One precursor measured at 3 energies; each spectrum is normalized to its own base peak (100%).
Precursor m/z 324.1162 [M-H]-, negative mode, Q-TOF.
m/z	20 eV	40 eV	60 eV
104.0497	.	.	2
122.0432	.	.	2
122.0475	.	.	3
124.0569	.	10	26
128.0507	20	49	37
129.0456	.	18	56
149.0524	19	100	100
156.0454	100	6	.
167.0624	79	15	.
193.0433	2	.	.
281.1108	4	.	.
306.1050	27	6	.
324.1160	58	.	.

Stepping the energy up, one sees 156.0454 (C10H6NO-) lose its lead to 149.0524 (C8H6FN2-).
Q: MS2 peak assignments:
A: 306.1050 C18H13FN3O-, 167.0624 C8H8FN2O-, 156.0454 C10H6NO-, 149.0524 C8H6FN2-, 129.0456 C8H5N2-, 128.0507 C9H6N-, 124.0569 C7H7FN-
Q: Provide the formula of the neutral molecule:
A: C18H16FN3O2
Q: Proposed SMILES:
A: Cc1c(F)cc(C(N)=O)cc1NC(=O)Cc1c[nH]c2ccccc12
